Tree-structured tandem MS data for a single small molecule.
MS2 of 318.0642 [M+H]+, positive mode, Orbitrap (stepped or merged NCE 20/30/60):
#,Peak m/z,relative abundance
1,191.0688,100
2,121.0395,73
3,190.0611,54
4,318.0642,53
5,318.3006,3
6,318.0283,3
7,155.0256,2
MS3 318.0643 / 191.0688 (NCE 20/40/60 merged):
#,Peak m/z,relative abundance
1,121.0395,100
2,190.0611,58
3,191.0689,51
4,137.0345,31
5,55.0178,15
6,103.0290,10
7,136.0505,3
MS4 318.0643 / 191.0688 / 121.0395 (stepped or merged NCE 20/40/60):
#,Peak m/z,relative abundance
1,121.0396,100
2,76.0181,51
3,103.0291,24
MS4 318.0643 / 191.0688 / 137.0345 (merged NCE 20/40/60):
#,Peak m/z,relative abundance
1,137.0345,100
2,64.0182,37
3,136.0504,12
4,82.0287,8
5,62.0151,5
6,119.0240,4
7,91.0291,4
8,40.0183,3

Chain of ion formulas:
C15H13ClN3O3+, minus C6H4ClO gives C9H9N3O2+
FORMULA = C15H12ClN3O3
SMILES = CC(Oc1cccc(Cl)c1)c1nc(-c2ccc(=O)[nH]c2)no1
